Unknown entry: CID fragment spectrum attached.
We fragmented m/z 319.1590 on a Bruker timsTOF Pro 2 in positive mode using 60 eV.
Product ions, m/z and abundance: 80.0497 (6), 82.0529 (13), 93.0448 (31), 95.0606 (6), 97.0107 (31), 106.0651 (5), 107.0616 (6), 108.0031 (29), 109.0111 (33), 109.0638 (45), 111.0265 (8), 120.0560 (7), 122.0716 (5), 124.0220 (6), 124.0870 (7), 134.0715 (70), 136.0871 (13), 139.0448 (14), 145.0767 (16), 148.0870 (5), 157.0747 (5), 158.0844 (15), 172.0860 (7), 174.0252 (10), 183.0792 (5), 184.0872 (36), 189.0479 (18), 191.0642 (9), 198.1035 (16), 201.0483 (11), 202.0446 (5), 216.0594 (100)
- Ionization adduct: [M+H]+
- The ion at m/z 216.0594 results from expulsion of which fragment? C5H13NO
- MolecularFormula: C16H22N4OS
- Output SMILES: Cc1ccnc(N(C)CC(c2cccs2)N2CCOCC2)n1
- Identity: N,4-dimethyl-N-[2-(morpholin-4-yl)-2-(thiophen-2-yl)ethyl]pyrimidin-2-amine
